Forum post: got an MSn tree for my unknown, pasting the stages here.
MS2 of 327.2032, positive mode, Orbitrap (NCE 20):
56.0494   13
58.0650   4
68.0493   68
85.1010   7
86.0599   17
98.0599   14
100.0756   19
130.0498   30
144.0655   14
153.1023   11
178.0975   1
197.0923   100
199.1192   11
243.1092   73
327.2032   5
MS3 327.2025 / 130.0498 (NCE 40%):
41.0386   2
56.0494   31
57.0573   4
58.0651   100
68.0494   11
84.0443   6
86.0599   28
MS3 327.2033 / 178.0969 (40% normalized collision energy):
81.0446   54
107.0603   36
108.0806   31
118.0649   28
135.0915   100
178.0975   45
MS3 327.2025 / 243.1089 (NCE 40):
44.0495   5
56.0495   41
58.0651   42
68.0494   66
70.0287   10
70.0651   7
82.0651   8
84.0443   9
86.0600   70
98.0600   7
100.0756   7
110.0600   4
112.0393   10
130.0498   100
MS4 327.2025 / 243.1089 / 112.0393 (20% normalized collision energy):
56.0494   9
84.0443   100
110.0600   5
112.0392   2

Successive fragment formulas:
C15H27N4O4+, minus C10H19N3O gives C5H8NO3+
C15H27N4O4+, minus C6H12 gives C9H15N4O4+, minus C4H9N3O2 gives C5H6NO2+
Adduct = [M+H]+
Formula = C15H26N4O4
Smiles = n1(CC2CN(C(=O)OC(C)CC(C)C)CCO2)cc(CO)nn1
